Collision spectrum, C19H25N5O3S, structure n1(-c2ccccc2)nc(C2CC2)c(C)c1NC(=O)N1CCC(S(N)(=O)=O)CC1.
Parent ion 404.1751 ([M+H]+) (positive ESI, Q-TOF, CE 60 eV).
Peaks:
118.0657   27%, 130.0660   26%, 145.0769   24%, 182.0846   19%, 198.0693   22%, 199.0755   21%, 212.0826   37% <C12H10N3O+>, 240.1140   100% <C14H14N3O+>
CCS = 196.3
